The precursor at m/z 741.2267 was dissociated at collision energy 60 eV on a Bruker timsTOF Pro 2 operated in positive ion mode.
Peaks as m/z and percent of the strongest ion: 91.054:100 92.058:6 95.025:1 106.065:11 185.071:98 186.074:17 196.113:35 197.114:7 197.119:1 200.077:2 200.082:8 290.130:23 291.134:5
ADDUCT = [2M+H]+
NEUTRAL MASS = 370.1100
FORMULA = C18H18N4O3S
DIAGNOSTIC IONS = 91.054 = benzyl/tropylium
SMILES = NS(=O)(=O)Cc1ccc(NC(=O)c2cnn(Cc3ccccc3)c2)cc1
